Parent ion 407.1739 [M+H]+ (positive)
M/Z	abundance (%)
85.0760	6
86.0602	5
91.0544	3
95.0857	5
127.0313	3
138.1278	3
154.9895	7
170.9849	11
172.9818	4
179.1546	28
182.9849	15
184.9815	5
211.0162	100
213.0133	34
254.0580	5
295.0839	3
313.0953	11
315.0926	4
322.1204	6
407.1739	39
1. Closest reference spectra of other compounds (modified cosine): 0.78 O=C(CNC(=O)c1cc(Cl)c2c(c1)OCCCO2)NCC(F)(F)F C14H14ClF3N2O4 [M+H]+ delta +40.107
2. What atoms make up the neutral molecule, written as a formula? C21H27ClN2O4
3. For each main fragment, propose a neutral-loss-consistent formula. 322.1204 C17H21ClNO3+; 313.0953 C14H18ClN2O4+; 211.0162 C10H8ClO3+; 182.9849 C8H4ClO3+; 179.1546 C11H19N2+; 170.9849 C7H4ClO3+; 154.9895 C7H4ClO2+; 85.0760 C4H9N2+
4. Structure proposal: C(C)(=O)N1CCN(C(=O)c2cc(Cl)c3c(c2)OCCCO3)CC12CCCCC2
5. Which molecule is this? 1-[4-(9-chloro-3,4-dihydro-2H-1,5-benzodioxepine-7-carbonyl)-1,4-diazaspiro[5.5]undecan-1-yl]ethan-1-one
6. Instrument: Bruker timsTOF Pro 2
7. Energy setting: 20/40/60 eV combined
8. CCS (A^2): 197.4
